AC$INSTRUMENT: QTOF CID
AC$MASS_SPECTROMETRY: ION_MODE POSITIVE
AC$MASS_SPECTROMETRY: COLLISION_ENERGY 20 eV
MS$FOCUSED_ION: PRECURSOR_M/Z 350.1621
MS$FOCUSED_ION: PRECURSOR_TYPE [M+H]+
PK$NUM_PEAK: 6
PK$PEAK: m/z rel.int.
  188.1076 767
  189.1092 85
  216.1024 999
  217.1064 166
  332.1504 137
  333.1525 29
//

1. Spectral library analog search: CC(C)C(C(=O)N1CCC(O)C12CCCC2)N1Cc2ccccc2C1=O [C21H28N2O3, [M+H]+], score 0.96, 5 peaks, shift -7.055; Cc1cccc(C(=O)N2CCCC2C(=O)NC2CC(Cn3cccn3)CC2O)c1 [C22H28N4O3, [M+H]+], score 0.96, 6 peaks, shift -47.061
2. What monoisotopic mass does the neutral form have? 349.1539
3. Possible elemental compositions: C19H19N5O2 (+2.7 ppm), C17H29Cl2NO2 (-7.8 ppm), C12H24FN7S2 (+8.5 ppm); 53 CHNOPSFCl formulas within 10 ppm
4. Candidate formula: C19H19N5O2
5. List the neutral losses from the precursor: H2O (water) to 332.1504
6. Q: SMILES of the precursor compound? O=C(Nc1ccnc2ccnn12)C(c1ccccc1)N1CCCCC1=O
7. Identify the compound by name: 2-(2-oxopiperidin-1-yl)-2-phenyl-N-{pyrazolo[1,5-a]pyrimidin-7-yl}acetamide
